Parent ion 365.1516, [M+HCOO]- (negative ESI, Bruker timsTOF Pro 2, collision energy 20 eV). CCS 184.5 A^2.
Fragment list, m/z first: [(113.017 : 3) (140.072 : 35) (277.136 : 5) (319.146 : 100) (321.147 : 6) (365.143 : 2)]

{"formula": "C17H21FN2O3", "groups": "amide; alcohol; benzene ring; piperidine; aryl fluoride", "name": "1-[3-(6-fluoro-1,2,3,4-tetrahydroisoquinoline-2-carbonyl)-3-hydroxypiperidin-1-yl]ethan-1-one", "smiles": "CC(=O)N1CCCC(O)(C(=O)N2CCc3cc(F)ccc3C2)C1"}
